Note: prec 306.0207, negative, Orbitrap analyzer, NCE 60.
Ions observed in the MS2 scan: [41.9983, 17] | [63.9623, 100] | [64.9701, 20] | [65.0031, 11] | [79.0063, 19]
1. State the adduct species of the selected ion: [M-H]-
2. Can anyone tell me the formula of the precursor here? C11H13ClNO5S-
3. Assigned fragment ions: 79.0063 C4HNO-; 65.0031 C4HO-; 64.9701 HO2S-; 63.9623 O2S-; 41.9983 CNO-
4. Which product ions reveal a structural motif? 41.9983 = cyanate
5. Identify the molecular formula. C11H14ClNO5S
6. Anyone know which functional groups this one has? amide; sulfonamide; furan; aryl chloride
7. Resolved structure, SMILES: O=C(NS(=O)(=O)CC1CCCCO1)c1ccc(Cl)o1
